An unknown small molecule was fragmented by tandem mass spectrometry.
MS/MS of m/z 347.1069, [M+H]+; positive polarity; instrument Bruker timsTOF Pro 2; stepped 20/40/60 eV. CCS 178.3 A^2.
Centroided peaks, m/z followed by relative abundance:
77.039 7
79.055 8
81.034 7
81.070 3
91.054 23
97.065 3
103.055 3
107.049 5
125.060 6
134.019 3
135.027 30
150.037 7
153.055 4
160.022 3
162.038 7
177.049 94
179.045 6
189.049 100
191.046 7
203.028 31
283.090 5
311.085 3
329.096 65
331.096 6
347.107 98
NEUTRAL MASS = 346.0987
PRECURSOR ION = C17H19N2O4S+
FRAGMENTS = 329.096 C17H17N2O3S+, 203.028 C10H7N2OS+, 189.049 C10H9N2S+, 177.049 C9H9N2S+, 162.038 C9H8NS+, 91.054 C7H7+, 81.034 C5H5O+, 79.055 C6H7+
NEUTRAL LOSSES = H2O (water) to 329.096
DIAGNOSTIC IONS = 77.039 = phenyl
FORMULA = C17H18N2O4S
SMILES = O=C(O)CCC1CC(C(=O)Nc2nc(-c3ccccc3)cs2)CO1
